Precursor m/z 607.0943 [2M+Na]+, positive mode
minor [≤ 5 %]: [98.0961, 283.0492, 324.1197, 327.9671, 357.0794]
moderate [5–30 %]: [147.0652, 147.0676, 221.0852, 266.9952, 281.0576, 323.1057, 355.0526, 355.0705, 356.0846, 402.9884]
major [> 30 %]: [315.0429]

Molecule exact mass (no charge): 292.0518. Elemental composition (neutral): C13H12N2O4S. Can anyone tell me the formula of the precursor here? C26H24N4NaO8S2+. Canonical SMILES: COC(=O)c1cccc(S(=O)(=O)Nc2ccccn2)c1. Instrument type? Bruker timsTOF Pro 2. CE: 40 eV. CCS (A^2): 230.5.
